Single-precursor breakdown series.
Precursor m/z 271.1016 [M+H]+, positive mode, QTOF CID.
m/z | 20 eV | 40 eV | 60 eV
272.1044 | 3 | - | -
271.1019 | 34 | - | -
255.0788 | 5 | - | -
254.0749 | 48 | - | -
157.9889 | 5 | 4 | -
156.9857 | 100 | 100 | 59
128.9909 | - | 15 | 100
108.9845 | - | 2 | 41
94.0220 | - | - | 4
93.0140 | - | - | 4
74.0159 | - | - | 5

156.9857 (C7H3ClFO+) rules the low-energy spectrum, and 128.9909 (C6H3ClF+) rules the high-energy one.
Give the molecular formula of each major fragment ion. 254.0749 C13H14ClFNO+; 156.9857 C7H3ClFO+; 128.9909 C6H3ClF+; 108.9845 C6H2Cl+
Identify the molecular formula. C13H16ClFN2O
Annotated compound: 1-[1-(4-chloro-2-fluorobenzoyl)piperidin-4-yl]methanamine
Can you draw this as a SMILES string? NCC1CCN(C(=O)c2ccc(Cl)cc2F)CC1
